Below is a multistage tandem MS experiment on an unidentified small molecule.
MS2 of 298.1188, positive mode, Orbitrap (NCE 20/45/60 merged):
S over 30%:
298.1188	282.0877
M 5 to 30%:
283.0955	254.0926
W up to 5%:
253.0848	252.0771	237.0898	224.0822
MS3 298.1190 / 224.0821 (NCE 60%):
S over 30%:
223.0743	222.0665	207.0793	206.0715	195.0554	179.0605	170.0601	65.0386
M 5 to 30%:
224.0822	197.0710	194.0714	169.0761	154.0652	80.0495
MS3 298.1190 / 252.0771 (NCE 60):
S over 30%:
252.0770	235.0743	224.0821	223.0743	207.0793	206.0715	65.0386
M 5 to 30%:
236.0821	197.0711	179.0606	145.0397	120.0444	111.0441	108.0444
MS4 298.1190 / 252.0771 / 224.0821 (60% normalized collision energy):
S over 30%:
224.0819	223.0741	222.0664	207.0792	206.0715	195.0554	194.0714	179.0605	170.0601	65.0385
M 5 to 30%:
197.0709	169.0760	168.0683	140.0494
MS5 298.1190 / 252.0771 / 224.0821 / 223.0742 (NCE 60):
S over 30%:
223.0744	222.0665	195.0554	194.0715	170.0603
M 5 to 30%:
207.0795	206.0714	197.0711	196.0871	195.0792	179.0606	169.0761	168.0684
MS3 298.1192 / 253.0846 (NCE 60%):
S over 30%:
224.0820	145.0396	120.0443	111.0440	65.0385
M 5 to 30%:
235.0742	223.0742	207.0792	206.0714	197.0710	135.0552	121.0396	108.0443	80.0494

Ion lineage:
C16H16N3O3+, minus C3H6O2 gives C13H10N3O+
C16H16N3O3+, minus C2H6O gives C14H10N3O2+, minus CO gives C13H10N3O+, minus H gives C13H9N3O+
C16H16N3O3+, minus C2H5O gives C14H11N3O2+
ADDUCT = [M+H]+
FORMULA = C16H15N3O3
NAME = JANEX-1
SMILES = c1cc(O)ccc1Nc1ncnc2cc(OC)c(OC)cc12
